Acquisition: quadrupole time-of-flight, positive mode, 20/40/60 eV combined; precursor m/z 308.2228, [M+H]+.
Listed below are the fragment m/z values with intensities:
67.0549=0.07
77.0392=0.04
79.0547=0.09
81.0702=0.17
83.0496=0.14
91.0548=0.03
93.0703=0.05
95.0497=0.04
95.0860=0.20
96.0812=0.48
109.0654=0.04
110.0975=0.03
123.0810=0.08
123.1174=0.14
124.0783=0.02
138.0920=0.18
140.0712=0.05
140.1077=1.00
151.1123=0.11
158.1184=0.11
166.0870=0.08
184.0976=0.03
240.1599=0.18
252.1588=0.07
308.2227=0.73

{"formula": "C18H29NO3", "smiles": "CC(C)=CC1C(C(=O)N2CCCC(CCC(=O)O)C2)C1(C)C"}
